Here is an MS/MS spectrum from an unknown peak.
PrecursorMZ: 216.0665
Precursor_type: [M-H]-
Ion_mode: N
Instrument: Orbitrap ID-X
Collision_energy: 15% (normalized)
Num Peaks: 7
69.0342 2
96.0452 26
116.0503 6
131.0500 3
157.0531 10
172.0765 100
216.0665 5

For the [M-H]- case the neutral comes to 216.0665 + 1.0073 = 217.0738 Da.
Considering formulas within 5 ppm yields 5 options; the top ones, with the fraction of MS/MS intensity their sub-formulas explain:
C10H13F2NS +0.5 ppm, 4%
C12H11NO3 -0.5 ppm, 100%
C7H12ClN5O +3.4 ppm, 19%
C6H12N5O2P +4.2 ppm, 32%
C7H14F3NOS -4.8 ppm, 2%
Since C12H11NO3 explains more fragment intensity than any rival, it was chosen (-0.5 ppm, RDBE 8).
Top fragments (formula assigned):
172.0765 C11H10NO-, loss of carbon dioxide (CO2)
157.0531 C10H7NO-, loss of C2H3O2
116.0503 C8H6N-, loss of C4H4O3
96.0452 C5H6NO-, loss of C7H4O2
Portions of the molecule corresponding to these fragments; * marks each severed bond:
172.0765 *c1c(-c2ccccc2)noc1CC
157.0531 *Cc1onc(-c2ccccc2)c1*
96.0452 *c1noc(CC)c1*
Structure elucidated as CCc1onc(-c2ccccc2)c1C(=O)O; its formula is C12H11NO3.
